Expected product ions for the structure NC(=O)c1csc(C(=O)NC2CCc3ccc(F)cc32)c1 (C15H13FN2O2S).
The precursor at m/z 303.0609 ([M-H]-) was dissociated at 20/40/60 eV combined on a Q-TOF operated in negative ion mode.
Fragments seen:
126.0022 (100, C5H4NOS-), 82.9967 (12), 303.0614 (11, C15H12FN2O2S-), 148.0572 (8, C9H7FN-)
